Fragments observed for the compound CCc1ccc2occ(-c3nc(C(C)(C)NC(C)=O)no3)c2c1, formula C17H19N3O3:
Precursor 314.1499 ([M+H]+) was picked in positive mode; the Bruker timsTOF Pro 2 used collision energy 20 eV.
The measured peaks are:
**tall, above 30% of base peak** 173.060; 255.114 [C15H15N2O2+]
**medium, 5-30%** 272.140 [C15H18N3O2+]; 314.151 [C17H20N3O3+]
**short, below 5%** 100.076 [C5H10NO+]
